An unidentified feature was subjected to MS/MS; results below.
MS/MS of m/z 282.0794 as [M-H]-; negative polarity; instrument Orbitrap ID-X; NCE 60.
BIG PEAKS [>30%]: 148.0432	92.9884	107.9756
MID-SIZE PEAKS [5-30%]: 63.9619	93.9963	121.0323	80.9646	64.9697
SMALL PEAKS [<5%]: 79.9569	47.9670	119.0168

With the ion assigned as [M-H]-, the free molecule has mass 282.0794 + 1.0073 = 283.0867.
5 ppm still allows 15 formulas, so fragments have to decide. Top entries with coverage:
C7H18N5O3PS -0.4 ppm, 100%
C8H18ClN5O2S -1.0 ppm, 83%
C13H17NO4S -4.1 ppm, 100%
Fragment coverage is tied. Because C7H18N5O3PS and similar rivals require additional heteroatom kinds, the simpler C13H17NO4S is chosen (-4.1 ppm; RDBE 6).
Peak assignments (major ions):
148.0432 C5H10NO2S-, loss of C8H6O2
121.0323 C4H9O2S-, loss of C9H7NO2
93.9963 CH4NO2S-, loss of C12H12O2
92.9884 CH3NO2S-, loss of C12H13O2
63.9619 O2S-, loss of C13H16NO2
Rough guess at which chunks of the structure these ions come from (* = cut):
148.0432 *N(C)S(=O)(=O)CC1CC1
121.0323 *S(=O)(=O)CC1CC1
93.9963 *N(C)S(*)(=O)=O
92.9884 *N(C)S(*)(=O)=O
What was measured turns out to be CN(Cc1ccc(C(=O)O)cc1)S(=O)(=O)CC1CC1, i.e. C13H17NO4S.
